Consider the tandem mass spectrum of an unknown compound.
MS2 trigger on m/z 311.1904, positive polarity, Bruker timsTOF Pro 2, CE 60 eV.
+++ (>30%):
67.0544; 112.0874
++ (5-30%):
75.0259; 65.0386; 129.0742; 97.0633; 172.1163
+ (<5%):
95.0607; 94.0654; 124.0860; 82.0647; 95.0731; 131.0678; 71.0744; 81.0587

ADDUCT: [M+H]+
FRAGMENTS: 112.0874 C5H10N3+; 75.0259 C3H7S+; 67.0544 C5H7+
FORMULA: C15H26N4OS
RDBE: 5
NAME: N-(1,3-dimethyl-1H-pyrazol-5-yl)-2-{[3-(ethylsulfanyl)cyclopentyl](methyl)amino}acetamide
SMILES: CCSC1CCC(N(C)CC(=O)Nc2cc(C)nn2C)C1
